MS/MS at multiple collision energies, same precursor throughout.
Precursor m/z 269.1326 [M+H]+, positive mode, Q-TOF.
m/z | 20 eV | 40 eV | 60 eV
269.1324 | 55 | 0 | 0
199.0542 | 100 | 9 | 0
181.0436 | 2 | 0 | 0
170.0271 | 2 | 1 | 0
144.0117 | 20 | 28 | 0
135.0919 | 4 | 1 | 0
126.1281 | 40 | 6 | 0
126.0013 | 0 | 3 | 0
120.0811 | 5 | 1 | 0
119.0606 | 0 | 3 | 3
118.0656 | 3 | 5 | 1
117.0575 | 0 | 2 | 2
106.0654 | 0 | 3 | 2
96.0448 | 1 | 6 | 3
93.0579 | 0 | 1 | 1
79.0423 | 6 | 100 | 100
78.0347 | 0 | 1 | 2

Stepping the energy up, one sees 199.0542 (C8H11N2O2S+) lose its lead to 79.0423 (C5H5N+).
- Fragmentation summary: 199.0542 C8H11N2O2S+; 144.0117 C5H6NO2S+; 126.1281 C8H16N+; 79.0423 C5H5N+
- So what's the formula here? C13H20N2O2S
- Any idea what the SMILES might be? CC(C)C(C)N(C1CC1)S(=O)(=O)c1cccnc1
